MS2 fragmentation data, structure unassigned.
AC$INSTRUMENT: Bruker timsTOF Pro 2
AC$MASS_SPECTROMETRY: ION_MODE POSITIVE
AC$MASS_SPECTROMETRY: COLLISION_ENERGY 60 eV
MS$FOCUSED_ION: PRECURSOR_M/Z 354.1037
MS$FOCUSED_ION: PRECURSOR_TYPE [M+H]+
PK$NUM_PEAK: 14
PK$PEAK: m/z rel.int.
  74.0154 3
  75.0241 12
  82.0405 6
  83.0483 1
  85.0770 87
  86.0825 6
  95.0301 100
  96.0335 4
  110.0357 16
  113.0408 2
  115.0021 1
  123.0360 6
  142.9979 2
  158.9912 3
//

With [M+H]+ as the ion type, we get M = 354.1037 - 1.0073 = 353.0964.
100 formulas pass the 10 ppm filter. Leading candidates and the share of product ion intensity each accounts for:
C11H17F2N5O4S -1.4 ppm, 100%
C14H16FN5O3S +1.8 ppm, 100%
C13H18ClF2N3O4 +2.9 ppm, 100%
C12H18F2N3O5P +3.4 ppm, 100%
C10H15F3N7O2P -3.6 ppm, 100%
The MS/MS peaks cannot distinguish C14H16FN5O3S from C11H17F2N5O4S. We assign C14H16FN5O3S (+1.8 ppm error, RDBE 9).
So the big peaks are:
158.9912 C6H4FO2S+, loss of C8H13N5O
95.0301 C6H4F+, loss of C8H13N5O3S
85.0770 C4H9N2+, loss of C10H8FN3O3S
82.0405 C3H4N3+, loss of C11H13FN2O3S
Candidate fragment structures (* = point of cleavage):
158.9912 *S(=O)(=O)c1ccc(F)cc1
95.0301 *c1ccc(F)cc1
85.0770 *N1CCN(*)CC1
82.0405 *Nc1cn[nH]c1
What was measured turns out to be O=S(=O)(c1ccc(F)cc1)N1CCN(C(=O)Nc2cn[nH]c2)CC1, i.e. C14H16FN5O3S.
